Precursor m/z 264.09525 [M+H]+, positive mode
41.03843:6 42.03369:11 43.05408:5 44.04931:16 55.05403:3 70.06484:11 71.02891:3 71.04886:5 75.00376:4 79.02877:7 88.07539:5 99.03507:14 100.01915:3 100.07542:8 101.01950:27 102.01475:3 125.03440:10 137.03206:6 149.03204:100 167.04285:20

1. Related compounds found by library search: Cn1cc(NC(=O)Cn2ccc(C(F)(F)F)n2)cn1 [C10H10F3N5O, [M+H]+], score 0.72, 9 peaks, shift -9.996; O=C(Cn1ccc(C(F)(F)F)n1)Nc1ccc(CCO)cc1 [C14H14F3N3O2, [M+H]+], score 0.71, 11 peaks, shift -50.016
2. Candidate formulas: C10H12F3N3O2 (-0.7 ppm), C5H13ClF3N7 (+2.5 ppm), C12H16ClF2NO (-3.3 ppm), C13H14FN3S (-4.8 ppm); 9 CHNOPSFCl formulas within 5 ppm
3. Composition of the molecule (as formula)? C10H12F3N3O2
4. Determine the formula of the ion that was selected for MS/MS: C10H13F3N3O2+
5. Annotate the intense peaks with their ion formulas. 149.03204 C5H4F3N2+; 100.07542 C5H10NO+; 99.03507 C4H4FN2+; 79.02877 C4H3N2+; 70.06484 C4H8N+; 44.04931 C2H6N+; 42.03369 C2H4N+; 41.03843 C3H5+
6. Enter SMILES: O=C(Cn1ccc(C(F)(F)F)n1)N1CC(CO)C1
7. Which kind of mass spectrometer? Orbitrap ID-X
8. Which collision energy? 60% (normalized)
